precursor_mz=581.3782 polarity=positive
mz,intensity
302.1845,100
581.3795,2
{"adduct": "[2M+Na]+", "formula": "C15H25N3O2", "instrument": "Bruker timsTOF Pro 2", "collision_energy": "20/40/60 eV combined", "ccs": "261.6"}
